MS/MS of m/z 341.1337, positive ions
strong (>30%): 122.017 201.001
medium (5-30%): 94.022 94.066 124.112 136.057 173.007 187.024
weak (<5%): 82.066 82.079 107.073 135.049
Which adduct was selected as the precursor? [M+H]+. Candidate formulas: C16H21FN2O3S (+2.2 ppm), C11H22ClFN6OS (+4.7 ppm), C12H23ClFN4O2P (+9.7 ppm); 70 CHNOPSFCl formulas within 10 ppm. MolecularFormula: C16H21FN2O3S. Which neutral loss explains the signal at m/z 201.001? C8H16N2. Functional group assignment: amide, sulfone, tertiary amine, benzene ring, pyrrolidine, aryl fluoride. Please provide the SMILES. CC1CC(NC(=O)c2cc(S(C)(=O)=O)ccc2F)CN1C1CC1. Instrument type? Bruker timsTOF Pro 2. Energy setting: 60 eV. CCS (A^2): 183.4.
